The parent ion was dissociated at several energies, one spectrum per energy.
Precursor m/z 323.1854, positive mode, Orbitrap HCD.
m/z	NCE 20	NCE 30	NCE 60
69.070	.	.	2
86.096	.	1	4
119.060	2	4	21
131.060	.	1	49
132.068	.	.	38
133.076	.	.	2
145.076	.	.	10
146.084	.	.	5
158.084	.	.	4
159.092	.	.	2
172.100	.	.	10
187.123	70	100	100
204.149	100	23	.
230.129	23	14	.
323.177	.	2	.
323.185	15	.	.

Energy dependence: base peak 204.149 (C12H18N3+) at low CE -> 187.123 (C12H15N2+) at high CE.
How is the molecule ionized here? [M+H]+. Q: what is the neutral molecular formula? C19H22N4O. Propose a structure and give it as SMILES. CCC(C)C(NC(=O)Nc1ccccc1)c1nc2ccccc2[nH]1.
